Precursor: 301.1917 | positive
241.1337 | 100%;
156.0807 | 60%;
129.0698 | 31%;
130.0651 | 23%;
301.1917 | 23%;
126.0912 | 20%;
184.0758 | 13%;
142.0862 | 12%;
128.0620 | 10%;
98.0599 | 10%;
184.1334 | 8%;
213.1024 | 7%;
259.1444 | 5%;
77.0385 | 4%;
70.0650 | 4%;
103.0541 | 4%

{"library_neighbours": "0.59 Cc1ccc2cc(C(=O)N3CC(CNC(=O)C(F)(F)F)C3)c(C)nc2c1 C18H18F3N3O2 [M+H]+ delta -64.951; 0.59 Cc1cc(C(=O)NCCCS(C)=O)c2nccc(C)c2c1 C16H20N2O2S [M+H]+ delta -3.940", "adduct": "[M+H]+", "formula": "C18H24N2O2", "diagnostic_ions": "130.0651 = indolylmethyl (quinolinium)", "smiles": "CC(C)OCCCN1C(=O)CCC1c1c[nH]c2ccccc12", "instrument": "Orbitrap ID-X, MSn scans merged into one pseudo-MS2", "collision_energy": "NCE 15/20/40/60 merged"}
